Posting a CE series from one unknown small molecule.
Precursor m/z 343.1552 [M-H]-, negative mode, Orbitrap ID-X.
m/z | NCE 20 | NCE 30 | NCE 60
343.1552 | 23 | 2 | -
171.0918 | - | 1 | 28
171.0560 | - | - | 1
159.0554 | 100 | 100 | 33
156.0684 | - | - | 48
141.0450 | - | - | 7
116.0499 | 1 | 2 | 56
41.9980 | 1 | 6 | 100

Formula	C21H20N4O
Smiles	Cn1nccc1-c1ccc(CCNC(=O)c2cc3ccccc3[nH]2)cc1
